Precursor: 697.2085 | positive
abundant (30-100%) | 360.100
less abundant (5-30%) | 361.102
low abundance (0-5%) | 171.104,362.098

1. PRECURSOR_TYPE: [2M+Na]+
2. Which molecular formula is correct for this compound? C15H19N3O4S
3. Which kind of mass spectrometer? Bruker timsTOF Pro 2
4. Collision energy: stepped 20/40 eV
